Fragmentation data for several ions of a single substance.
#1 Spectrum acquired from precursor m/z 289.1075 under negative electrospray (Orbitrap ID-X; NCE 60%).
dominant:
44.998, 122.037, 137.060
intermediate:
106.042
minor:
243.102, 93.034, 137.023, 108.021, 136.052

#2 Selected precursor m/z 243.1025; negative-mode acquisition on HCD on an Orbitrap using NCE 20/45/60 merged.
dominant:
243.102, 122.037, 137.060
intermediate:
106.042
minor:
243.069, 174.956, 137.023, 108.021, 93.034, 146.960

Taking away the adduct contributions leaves 244.1093 from 289.1075 as [M+HCOO]-; 244.1098 from 243.1025 as [M-H]-.
Formula	C15H16O3
Fragments	from the [M-H]- precursor, 137.060 C8H9O2-, 122.037 C7H6O2-, 106.042 C7H6O-
Class	Stilbenes
Np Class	Shikimates and Phenylpropanoids; Stilbenoids
Name	Batatasin IV
Smiles	COc1cc(O)cc(CCc2ccccc2O)c1
Main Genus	Dioscorea
